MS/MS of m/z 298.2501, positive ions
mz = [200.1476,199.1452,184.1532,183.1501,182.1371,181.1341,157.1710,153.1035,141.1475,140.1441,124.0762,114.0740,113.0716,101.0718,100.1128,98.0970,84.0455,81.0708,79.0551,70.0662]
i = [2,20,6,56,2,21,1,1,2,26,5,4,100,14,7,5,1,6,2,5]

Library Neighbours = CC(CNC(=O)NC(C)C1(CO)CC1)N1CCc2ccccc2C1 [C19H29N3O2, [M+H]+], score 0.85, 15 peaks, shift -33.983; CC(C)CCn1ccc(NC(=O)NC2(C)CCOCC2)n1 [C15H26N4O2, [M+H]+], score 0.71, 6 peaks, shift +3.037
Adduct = [M+H]+
Candidate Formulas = C16H31N3O2 (+4.0 ppm), C11H29F2N7 (-8.2 ppm), C9H28FN9O (+9.2 ppm), C21H31N (-9.5 ppm)
Formula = C16H31N3O2
Fragments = 199.1452 C10H19N2O2+; 183.1501 C10H19N2O+; 181.1341 C10H17N2O+; 140.1441 C9H18N+; 113.0716 C5H9N2O+
Groups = alcohol; tertiary amine; urea; piperidine
Smiles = CC1CCN(C(C)CNC(=O)NCCC2(O)CCC2)CC1
Instrument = Bruker timsTOF Pro 2
Collision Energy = 40 eV
